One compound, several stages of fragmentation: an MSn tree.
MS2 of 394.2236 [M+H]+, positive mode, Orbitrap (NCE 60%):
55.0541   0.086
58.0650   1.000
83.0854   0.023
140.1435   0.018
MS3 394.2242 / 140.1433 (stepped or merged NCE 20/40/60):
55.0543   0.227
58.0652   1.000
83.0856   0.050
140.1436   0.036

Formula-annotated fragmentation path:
C22H28N5O2+, minus C13H10N4O2 gives C9H18N+
State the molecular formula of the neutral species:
C22H27N5O2
Can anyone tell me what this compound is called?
Branaplam
Compound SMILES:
c1cc(-c2ccc(OC3CC(C)(C)NC(C)(C)C3)nn2)c(O)cc1-c1cn[nH]c1
